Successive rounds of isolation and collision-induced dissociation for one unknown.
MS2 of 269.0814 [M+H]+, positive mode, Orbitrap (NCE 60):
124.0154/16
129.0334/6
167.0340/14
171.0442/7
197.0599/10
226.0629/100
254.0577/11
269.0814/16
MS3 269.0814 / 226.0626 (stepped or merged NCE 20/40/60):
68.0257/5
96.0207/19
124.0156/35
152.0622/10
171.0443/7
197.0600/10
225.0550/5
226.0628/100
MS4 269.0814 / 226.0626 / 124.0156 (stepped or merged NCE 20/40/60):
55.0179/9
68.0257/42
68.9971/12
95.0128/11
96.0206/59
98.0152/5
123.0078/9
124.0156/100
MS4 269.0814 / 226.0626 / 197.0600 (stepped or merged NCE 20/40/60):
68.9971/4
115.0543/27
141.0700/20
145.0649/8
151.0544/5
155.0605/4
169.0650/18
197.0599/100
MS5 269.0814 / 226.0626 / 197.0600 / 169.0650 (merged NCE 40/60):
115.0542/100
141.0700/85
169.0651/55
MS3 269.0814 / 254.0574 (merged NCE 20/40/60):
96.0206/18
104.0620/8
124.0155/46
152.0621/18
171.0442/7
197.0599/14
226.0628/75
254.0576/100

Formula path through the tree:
C16H13O4+, minus C2H3O gives C14H10O3+, minus CHO gives C13H9O2+, minus CO gives C12H9O+
C16H13O4+, minus CH3 gives C15H10O4+
1. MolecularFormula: C16H12O4
2. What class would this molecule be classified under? Flavonoids / O-methylated flavonoids
3. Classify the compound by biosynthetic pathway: Shikimates and Phenylpropanoids > Flavonoids > Flavones
4. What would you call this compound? Tectochrysin
5. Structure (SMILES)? COc1cc(O)c2c(=O)cc(-c3ccccc3)oc2c1
